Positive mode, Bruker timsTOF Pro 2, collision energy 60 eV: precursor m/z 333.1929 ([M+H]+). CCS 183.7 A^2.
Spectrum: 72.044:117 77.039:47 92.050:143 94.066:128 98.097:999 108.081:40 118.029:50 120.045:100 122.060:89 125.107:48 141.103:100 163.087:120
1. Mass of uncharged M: 332.1848
2. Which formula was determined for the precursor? C17H25N4O3+
3. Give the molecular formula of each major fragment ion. 163.087 C9H11N2O+, 141.103 C7H13N2O+, 122.060 C7H8NO+, 120.045 C7H6NO+, 98.097 C6H12N+, 94.066 C6H8N+, 92.050 C6H6N+, 72.044 C3H6NO+
4. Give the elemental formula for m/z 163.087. C9H11N2O+
5. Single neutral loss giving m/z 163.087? C8H14N2O2
6. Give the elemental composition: C17H24N4O3
7. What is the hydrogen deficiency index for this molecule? 8
8. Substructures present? amide, pyridine, piperidine
9. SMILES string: Cc1nc(C(=O)N(C)C)ccc1C(=O)N1CCC(C)CC1C(N)=O
